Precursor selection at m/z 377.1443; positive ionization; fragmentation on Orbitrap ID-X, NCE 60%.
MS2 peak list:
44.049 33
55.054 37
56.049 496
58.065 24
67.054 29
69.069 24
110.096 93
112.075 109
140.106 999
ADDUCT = [M+H]+
PRECURSOR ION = C18H22FN4O2S+
FORMULA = C18H21FN4O2S
SMILES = O=C(NCc1ccc(F)cc1)c1nnc(CN2CCOC3(CCC3)C2)s1
